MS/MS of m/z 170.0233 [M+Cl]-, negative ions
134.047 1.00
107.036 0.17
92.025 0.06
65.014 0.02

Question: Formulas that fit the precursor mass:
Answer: C5H5N5 (-4.4 ppm)
Question: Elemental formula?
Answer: C5H5N5
Question: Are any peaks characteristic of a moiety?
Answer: 134.047 = deprotonated adenine
Question: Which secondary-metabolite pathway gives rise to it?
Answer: Alkaloids; Pseudoalkaloids
Question: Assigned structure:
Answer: Nc1ncnc2nc[nH]c12
Question: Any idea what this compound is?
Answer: adenine
Question: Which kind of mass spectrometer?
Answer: Orbitrap ID-X
Question: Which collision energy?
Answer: merged NCE 15/20/60
